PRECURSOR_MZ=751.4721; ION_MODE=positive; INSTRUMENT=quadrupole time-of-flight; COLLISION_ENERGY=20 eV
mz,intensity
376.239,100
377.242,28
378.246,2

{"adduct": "[2M+H]+", "formula": "C21H30FN3O2"}
